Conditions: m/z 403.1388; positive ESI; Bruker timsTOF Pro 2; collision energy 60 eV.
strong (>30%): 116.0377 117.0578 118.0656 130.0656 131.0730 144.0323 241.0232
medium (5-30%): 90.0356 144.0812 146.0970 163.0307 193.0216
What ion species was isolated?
[M+H]+
Monoisotopic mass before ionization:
402.1304
Formula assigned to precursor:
C20H18F3N4O2+
Peak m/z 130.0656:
C9H8N+
Give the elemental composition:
C20H17F3N4O2
Elucidated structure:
O=C(NCC1(c2ccccn2)CCC1)c1cccc(-c2noc(C(F)(F)F)n2)c1
